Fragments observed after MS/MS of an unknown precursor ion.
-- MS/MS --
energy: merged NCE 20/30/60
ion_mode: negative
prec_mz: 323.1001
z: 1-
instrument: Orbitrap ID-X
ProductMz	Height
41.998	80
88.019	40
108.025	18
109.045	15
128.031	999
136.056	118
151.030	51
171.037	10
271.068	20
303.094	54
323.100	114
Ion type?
[M-H]-
Enter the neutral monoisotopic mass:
324.1086
Elemental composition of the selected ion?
C16H14F3N2O2-
Which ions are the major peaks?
303.094 C16H13F2N2O2-; 136.056 C8H7FN-; 128.031 C6H4F2N-; 88.019 C6H2N-; 41.998 CNO-
Fragment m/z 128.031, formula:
C6H4F2N-
Losses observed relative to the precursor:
FH (hydrogen fluoride) to 303.094
Which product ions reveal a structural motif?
41.998 = cyanate
What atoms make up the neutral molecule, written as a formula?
C16H15F3N2O2
Compute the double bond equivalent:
9
Substructures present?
methoxy; urea; benzene ring; aryl fluoride
Proposed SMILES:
C(CNC(=O)Nc1c(F)cccc1F)(OC)c1cccc(F)c1
